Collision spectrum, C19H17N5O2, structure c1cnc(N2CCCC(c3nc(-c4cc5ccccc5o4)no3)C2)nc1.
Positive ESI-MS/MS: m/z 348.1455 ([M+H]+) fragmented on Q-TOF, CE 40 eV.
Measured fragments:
97.0401  0.07, 108.0564  0.21, 122.0721  0.06, 134.0722  0.43, 162.1033  1.00, 172.0881  0.07, 190.0984  0.06
Ion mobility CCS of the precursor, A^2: 178.0
